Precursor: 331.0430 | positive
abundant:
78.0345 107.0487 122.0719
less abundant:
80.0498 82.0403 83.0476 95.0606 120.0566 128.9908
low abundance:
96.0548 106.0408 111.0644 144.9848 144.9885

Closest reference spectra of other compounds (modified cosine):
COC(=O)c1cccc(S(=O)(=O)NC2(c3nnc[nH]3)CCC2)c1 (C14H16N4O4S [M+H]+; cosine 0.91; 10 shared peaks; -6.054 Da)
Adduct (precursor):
[M+H]+
Suggest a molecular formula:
C12H12ClFN4O2S
What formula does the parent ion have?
C12H13ClFN4O2S+
Structure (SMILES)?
O=S(=O)(NC1(c2nnc[nH]2)CCC1)c1ccc(F)cc1Cl
Which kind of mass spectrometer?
Bruker timsTOF Pro 2
CE:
60 eV
Collision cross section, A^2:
168.5
